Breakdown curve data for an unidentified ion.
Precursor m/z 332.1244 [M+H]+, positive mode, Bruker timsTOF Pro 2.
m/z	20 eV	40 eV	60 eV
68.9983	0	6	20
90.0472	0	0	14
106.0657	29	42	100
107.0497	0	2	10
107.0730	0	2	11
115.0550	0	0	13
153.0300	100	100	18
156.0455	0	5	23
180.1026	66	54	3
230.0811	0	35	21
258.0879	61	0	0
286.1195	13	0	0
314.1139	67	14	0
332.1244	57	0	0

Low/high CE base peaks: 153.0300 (C6H5N2O3+) / 106.0657 (C7H8N+).
Question: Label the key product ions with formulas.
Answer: 314.1139 C16H16N3O4+, 286.1195 C15H16N3O3+, 258.0879 C13H12N3O3+, 180.1026 C10H14NO2+, 153.0300 C6H5N2O3+, 115.0550 C9H7+, 107.0730 C7H9N+, 106.0657 C7H8N+
Question: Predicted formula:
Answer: C16H17N3O5
Question: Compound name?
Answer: 2-methyl-3-[4-(3-methyl-2,4-dioxo-1,2,3,4-tetrahydropyrimidine-5-amido)phenyl]propanoic acid
Question: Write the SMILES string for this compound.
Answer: c1(=O)[nH]cc(C(=O)Nc2ccc(CC(C)C(=O)O)cc2)c(=O)n1C
